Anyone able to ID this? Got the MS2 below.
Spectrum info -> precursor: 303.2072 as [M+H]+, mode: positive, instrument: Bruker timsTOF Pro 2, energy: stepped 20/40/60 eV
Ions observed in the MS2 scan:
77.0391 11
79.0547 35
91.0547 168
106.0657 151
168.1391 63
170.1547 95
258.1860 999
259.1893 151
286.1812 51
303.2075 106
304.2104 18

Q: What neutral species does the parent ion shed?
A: CH3NO (formamide (or NH3 + CO)) to 258.1860
Q: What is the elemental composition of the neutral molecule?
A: C18H26N2O2
Q: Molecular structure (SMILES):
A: NC(C(=O)N1CCC(C2CCOCC2)CC1)c1ccccc1
